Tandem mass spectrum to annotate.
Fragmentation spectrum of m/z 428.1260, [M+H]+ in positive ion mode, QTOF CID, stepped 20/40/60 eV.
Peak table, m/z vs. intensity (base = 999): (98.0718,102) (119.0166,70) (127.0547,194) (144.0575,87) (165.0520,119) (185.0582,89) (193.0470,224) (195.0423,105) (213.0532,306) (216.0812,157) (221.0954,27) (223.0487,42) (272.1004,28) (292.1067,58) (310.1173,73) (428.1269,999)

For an [M+H]+ ion, the uncharged species has mass 428.1260 - 1.0073 = 427.1187 Da.
Accurate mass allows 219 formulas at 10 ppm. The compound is C19H20F3N3O3S (+2.3 ppm, 10 rings plus double bonds).
Fragment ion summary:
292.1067 C15H13F3N3+, loss of C4H8O3S
213.0532 C11H8F3O+, loss of C8H13N3O2S
195.0423 C11H6F3+, loss of C8H15N3O3S
185.0582 C10H8F3+, loss of C9H13N3O3S
127.0547 C10H7+, loss of C9H14F3N3O3S
119.0166 C4H7O2S+, loss of C15H14F3N3O
98.0718 C4H8N3+, loss of C15H13F3O3S
Fragments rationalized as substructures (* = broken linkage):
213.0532 *C(=O)C1CC1c1ccc(C(F)(F)F)cc1
185.0582 *C1CC1c1ccc(C(F)(F)F)cc1
119.0166 *C1CCS(=O)(=O)C1
98.0718 *Nc1cc(C)nn1*
In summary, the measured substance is Cc1cc(NC(=O)C2CC2c2ccc(C(F)(F)F)cc2)n(C2CCS(=O)(=O)C2)n1, of composition C19H20F3N3O3S.
